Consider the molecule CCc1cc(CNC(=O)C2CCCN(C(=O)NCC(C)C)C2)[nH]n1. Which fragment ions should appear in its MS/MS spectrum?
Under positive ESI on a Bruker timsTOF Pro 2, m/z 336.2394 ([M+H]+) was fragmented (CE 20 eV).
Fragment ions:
(237.1720,100);(336.2403,31);(211.1450,24);(109.0767,18);(219.1613,16);(263.1511,9);(126.1030,3)
Collision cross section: 180.0
